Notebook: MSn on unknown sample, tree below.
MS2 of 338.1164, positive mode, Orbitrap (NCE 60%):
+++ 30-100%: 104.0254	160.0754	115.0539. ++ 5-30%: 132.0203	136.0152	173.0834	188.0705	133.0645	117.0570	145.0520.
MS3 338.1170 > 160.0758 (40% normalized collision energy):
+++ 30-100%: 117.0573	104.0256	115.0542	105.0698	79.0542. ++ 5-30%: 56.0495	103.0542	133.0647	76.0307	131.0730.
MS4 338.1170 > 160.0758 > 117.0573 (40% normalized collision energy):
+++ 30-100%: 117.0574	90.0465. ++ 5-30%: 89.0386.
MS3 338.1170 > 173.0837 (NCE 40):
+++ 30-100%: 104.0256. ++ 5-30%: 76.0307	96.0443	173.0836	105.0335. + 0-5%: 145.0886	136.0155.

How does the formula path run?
C15H20N3O4S+ -(C5H10N2O3S)-> C10H10NO+ -(C2H3O)-> C8H7N+
C15H20N3O4S+ -(C4H9N2O3S)-> C11H11NO+
How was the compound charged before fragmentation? [M+H]+. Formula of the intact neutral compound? C15H19N3O4S. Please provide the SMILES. C1CC(S(N)(=O)=O)CN1C(=O)c1ccc(C(=O)NC2CC2)cc1.
